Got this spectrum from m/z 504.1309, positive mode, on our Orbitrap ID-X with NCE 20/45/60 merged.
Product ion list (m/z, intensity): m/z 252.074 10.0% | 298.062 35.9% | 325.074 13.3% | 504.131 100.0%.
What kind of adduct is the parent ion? [M+Na]+
Neutral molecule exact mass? 481.1420
Possible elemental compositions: C15H24F5N5O5S (-0.3 ppm), C23H23N5O5S (-0.6 ppm), C20H21F6N3O4 (-4.0 ppm); 160 CHNOPSFCl formulas within 5 ppm
Neutral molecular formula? C23H23N5O5S
Can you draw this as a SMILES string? COc1ccc(-c2nnc(SCC(=O)Nc3c(C)n(C)n(-c4ccccc4)c3=O)o2)cc1OC
